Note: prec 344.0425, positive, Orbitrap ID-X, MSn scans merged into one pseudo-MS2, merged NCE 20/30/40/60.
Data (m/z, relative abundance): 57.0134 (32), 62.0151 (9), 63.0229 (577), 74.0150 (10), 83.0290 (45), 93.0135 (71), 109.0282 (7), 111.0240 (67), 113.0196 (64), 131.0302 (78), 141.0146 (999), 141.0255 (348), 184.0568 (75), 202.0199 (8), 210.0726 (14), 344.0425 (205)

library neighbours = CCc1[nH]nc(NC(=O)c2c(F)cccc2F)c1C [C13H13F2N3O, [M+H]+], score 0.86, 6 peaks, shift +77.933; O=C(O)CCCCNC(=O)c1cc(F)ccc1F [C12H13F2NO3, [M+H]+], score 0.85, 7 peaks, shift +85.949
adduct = [M+H]+
formula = C14H12ClF2N3OS
rdbe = 9
smiles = O=C(c1c(F)cccc1F)N1CCN(c2ncc(Cl)s2)CC1
